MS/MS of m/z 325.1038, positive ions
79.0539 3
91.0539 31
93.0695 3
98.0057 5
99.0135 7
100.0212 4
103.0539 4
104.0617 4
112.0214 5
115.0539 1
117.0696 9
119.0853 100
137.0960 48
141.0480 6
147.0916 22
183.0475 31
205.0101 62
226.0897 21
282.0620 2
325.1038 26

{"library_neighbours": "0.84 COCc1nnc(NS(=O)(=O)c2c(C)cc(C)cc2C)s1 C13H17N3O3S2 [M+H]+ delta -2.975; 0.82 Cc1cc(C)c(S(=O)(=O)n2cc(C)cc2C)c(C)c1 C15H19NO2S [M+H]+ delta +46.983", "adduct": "[M+H]+", "candidate_formulas": "C15H20N2O2S2 (-0.3 ppm), C10H13ClN10O (+0.9 ppm), C17H21ClO2S (+4.5 ppm), C10H20F3O6P (+4.8 ppm); 37 CHNOPSFCl formulas within 5 ppm", "formula": "C15H20N2O2S2", "fragments": "205.0101 C6H9N2O2S2+, 183.0475 C9H11O2S+, 119.0853 C9H11+", "smiles": "Cc1cc(C)c(S(=O)(=O)N(C)CCc2nccs2)c(C)c1", "instrument": "Orbitrap ID-X", "collision_energy": "NCE 20/30/60 merged"}
